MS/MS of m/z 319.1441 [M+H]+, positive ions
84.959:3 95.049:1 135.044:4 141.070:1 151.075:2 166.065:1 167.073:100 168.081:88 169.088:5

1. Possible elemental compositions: C20H18N2O2 (0.0 ppm), C9H23FN4O5S (-1.6 ppm), C10H24F2N4OS2 (+2.7 ppm); 22 CHNOPSFCl formulas within 5 ppm
2. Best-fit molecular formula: C20H18N2O2
3. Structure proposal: c1cc(OC)ccc1C(=O)NN(c1ccccc1)c1ccccc1
4. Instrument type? Orbitrap ID-X
5. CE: NCE 60%
